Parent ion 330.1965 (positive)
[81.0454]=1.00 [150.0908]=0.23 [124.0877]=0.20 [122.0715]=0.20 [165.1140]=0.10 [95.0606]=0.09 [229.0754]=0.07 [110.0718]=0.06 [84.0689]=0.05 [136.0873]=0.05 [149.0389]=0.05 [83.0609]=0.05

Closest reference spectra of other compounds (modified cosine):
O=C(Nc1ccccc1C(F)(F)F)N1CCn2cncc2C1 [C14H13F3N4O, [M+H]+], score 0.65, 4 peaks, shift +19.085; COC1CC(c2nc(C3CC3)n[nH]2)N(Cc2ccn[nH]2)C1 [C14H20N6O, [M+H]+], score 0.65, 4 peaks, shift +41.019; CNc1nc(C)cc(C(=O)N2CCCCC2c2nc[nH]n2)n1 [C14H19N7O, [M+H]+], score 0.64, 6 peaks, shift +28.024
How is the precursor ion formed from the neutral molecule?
[M+H]+
Give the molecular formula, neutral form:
C14H27N5O2S
Which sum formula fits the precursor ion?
C14H28N5O2S+
Please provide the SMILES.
CCCN(CCC)S(=O)(=O)N1CCN(Cc2ccn[nH]2)CC1
Instrument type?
Bruker timsTOF Pro 2
Energy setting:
40 eV
CCS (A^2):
179.1
